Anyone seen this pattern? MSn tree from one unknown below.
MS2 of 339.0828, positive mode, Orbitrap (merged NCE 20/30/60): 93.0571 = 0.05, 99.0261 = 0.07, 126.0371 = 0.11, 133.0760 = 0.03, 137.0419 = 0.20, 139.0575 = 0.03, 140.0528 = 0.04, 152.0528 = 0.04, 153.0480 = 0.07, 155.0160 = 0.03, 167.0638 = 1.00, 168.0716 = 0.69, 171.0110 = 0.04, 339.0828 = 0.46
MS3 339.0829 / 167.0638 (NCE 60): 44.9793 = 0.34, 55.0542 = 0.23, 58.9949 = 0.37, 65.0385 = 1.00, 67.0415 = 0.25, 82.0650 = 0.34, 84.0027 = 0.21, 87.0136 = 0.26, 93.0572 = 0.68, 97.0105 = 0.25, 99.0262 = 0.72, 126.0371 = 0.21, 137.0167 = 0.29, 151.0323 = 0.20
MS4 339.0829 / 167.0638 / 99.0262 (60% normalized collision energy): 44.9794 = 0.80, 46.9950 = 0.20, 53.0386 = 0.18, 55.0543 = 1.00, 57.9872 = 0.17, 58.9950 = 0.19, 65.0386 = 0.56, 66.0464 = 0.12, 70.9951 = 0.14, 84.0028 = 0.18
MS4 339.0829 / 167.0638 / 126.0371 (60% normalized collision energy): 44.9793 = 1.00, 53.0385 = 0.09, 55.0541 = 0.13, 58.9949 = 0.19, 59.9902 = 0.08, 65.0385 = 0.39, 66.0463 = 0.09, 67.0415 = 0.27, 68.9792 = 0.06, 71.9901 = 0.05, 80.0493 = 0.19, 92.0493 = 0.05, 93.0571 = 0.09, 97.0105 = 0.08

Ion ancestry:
C15H19N2O3S2+, minus C7H8O3S gives C8H11N2S+, minus C3H4N2 gives C5H7S+
C15H19N2O3S2+, minus C7H8O3S gives C8H11N2S+, minus C2H3N gives C6H8NS+
How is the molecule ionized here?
[M+H]+
Formula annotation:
C15H18N2O3S2
Putative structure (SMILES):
CCc1ccc(C(C)=NNS(=O)(=O)c2ccc(OC)cc2)s1
